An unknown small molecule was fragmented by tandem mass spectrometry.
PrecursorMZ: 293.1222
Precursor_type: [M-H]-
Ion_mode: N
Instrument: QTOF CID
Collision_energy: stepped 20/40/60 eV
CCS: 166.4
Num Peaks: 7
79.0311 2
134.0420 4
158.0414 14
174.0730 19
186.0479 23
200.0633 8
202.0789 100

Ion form [M-H]-; neutral M computed as 293.1222 + 1.0073 = 294.1295.
Of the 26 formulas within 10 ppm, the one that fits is C14H16F2N4O (+0.9 ppm, RDBE 8).
Sub-formulas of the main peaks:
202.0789 C11H9FN3-, loss of C3H6FNO
200.0633 C11H7FN3-, loss of C3H8FNO
186.0479 C10H5FN3-, loss of C4H10FNO
174.0730 C11H9FN-, loss of C3H6FN3O
Annotation: CCNC(=O)Nc1c(C)cnn1Cc1cc(F)ccc1F, C14H16F2N4O
